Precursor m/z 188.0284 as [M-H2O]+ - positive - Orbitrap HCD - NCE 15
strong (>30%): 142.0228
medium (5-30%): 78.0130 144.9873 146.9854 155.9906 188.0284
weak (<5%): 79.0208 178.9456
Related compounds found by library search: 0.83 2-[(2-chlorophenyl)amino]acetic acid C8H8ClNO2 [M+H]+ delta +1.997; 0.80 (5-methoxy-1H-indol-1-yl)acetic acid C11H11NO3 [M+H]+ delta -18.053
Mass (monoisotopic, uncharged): 206.0402
Possible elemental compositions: C6H11ClN4S (+1.1 ppm), C11H10O2S (-3.1 ppm), C9H4F2N4 (-4.3 ppm); 6 CHNOPSFCl formulas within 5 ppm
Anyone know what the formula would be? C11H10O2S
Structural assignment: Cc1ccc2scc(CC(=O)O)c2c1
